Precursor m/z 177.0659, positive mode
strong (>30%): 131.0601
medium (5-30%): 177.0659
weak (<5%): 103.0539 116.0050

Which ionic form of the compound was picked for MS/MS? [M+H]+
Neutral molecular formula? C9H8N2O2
Which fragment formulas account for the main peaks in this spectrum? 131.0601 C8H7N2+
Which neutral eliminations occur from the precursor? CH2O2 (formic acid (or H2O + CO)) to 131.0601
Structure, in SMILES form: O=C(O)Cn1ncc2ccccc21
Instrument: Orbitrap ID-X
Energy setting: NCE 20
